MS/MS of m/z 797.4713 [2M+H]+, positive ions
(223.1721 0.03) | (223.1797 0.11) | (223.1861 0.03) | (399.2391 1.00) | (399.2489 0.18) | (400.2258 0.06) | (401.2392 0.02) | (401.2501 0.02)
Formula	C22H30N4O3
Fragments	399.2391 C22H31N4O3+, 223.1797 C13H23N2O+
Groups	methoxy; tertiary amine; benzene ring; piperidine; pyrrolidine
Smiles	CCN1CC2(CCN(Cc3nnc(-c4cccc(OC)c4)o3)CC2)C2COCC21
Instrument	Bruker timsTOF Pro 2
Collision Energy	40 eV
